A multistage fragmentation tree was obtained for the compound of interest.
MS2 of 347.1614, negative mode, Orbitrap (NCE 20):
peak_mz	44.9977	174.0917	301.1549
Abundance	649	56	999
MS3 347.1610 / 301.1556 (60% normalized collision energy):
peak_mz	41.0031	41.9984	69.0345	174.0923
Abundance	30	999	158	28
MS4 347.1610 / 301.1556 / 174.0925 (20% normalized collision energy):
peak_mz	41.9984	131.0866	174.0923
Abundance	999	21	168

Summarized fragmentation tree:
C18H23N2O5-, minus CH2O2 gives C17H21N2O3-, minus C6H9NO2 gives C11H12NO-
adduct	[M+HCOO]-
formula	C17H22N2O3
smiles	NC(=O)C1(O)CCN(C(=O)C2(Cc3ccccc3)CC2)CC1
